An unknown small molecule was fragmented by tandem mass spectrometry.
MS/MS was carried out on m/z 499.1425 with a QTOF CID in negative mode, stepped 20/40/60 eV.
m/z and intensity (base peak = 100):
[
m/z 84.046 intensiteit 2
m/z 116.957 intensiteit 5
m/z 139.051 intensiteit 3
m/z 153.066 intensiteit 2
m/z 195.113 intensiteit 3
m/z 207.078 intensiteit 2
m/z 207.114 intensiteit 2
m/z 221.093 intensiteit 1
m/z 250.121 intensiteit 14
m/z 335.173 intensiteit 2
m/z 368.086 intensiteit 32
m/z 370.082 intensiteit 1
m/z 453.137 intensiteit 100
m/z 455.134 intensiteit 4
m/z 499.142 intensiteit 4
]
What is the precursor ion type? [M+HCOO]-
Which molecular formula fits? C20H27ClN4O4S
Structure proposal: O=C(CCN1CCCC1=O)NCCNC(=O)C1CCCN(C(=O)c2cc(Cl)cs2)C1
